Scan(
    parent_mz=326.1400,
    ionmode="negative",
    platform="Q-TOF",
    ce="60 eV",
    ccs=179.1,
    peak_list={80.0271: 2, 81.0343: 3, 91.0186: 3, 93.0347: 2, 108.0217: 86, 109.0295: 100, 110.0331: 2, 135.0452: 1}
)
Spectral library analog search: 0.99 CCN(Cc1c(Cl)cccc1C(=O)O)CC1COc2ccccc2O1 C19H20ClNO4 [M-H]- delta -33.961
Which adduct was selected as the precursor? [M-H]-
Assigned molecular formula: C19H21NO4
Which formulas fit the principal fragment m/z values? 109.0295 C6H5O2-, 108.0217 C6H4O2-
Equivalents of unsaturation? 10
Structure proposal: CCN(Cc1ccccc1C(=O)O)CC1COc2ccccc2O1
